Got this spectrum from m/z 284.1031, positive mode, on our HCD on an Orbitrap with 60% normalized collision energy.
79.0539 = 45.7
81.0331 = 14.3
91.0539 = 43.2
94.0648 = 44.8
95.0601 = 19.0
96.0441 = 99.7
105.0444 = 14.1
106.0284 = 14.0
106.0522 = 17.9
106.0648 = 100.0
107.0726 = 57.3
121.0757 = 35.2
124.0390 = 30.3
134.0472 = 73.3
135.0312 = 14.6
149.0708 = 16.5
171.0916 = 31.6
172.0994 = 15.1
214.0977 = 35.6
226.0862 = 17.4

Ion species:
[M+H]+
Assigned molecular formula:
C15H13N3O3
Elemental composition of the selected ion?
C15H14N3O3+
Top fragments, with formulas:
91.0539 C7H7+, 81.0331 C5H5O+, 79.0539 C6H7+
Notes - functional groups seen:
phenol, benzene ring
Give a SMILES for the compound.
c1cc(-n2c(-c3ccc(O)cc3O)n[nH]c2=O)ccc1C
